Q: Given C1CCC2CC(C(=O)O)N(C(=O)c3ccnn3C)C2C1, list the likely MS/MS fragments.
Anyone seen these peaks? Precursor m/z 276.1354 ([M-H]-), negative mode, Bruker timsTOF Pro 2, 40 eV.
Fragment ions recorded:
81.046 100 C4H5N2-
97.066 3 C6H9O-
107.037 5 C6H5NO-
130.066 4 C9H8N-
132.081 21 C9H10N-
148.078 3 C9H10NO-
150.069 13 C7H8N3O-
150.092 82 C9H12NO-
204.112 6
212.120 3 C13H14N3-
232.146 3 C13H18N3O-
Ion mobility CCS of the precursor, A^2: 235.8
